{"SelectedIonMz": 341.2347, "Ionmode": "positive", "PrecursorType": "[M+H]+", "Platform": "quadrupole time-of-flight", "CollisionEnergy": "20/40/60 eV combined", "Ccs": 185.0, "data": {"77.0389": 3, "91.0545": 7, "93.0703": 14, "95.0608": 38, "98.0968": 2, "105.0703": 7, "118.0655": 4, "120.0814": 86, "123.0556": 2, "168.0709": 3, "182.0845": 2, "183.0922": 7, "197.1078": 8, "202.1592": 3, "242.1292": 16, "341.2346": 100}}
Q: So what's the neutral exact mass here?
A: 340.2263
Q: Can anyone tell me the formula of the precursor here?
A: C20H29N4O+
Q: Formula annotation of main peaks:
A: 242.1292 C14H16N3O+, 197.1078 C13H13N2+, 120.0814 C8H10N+, 95.0608 C5H7N2+, 93.0703 C7H9+
Q: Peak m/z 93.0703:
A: C7H9+
Q: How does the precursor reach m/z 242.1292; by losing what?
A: C6H13N
Q: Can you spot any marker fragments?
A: 91.0545 = benzyl/tropylium; 77.0389 = phenyl
Q: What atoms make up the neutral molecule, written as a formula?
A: C20H28N4O
Q: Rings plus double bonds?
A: 9
Q: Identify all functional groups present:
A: amide; tertiary amine; benzene ring; pyrazole
Q: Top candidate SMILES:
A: Cn1cc(CC(=O)NCc2ccccc2CN2CCCCCC2)cn1
